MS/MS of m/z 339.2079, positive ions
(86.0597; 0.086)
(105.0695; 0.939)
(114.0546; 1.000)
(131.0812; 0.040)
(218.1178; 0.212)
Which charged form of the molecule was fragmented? [M+H]+
Which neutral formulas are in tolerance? C18H27FN2O3 (+0.2 ppm), C15H32Cl2N4 (+0.7 ppm), C11H27FN8OS (-1.9 ppm), C13H28ClFN6O (+2.7 ppm), C21H26N2O2 (+3.5 ppm); 14 CHNOPSFCl formulas within 5 ppm
Assigned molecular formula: C21H26N2O2
Which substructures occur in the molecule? amide, benzene ring
Assigned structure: CC(NC(=O)CCCC(=O)NC(C)c1ccccc1)c1ccccc1
Instrument: Orbitrap ID-X
CE: 30% (normalized)
